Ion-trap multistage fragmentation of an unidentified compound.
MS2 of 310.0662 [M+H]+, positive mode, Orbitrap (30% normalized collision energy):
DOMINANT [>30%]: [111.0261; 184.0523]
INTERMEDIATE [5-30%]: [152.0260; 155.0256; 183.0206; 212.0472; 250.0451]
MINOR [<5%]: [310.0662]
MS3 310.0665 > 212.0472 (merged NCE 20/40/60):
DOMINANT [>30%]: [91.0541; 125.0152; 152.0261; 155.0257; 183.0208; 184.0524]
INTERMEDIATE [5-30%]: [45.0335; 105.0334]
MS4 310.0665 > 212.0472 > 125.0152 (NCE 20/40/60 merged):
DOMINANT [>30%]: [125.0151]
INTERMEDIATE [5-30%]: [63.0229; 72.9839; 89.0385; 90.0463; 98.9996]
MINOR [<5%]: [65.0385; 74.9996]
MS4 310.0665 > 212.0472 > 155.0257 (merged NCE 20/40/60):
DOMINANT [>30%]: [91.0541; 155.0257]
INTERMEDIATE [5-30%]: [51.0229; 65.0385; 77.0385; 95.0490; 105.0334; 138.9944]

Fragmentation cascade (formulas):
C15H17ClNO2S+ -(C5H6S)-> C10H11ClNO2+ -(C3H5NO2)-> C7H6Cl+
C15H17ClNO2S+ -(C5H6S)-> C10H11ClNO2+ -(C2H3NO)-> C8H8ClO+
formula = C15H16ClNO2S
smiles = COC(=O)C(NCCc1cccs1)c1ccccc1Cl
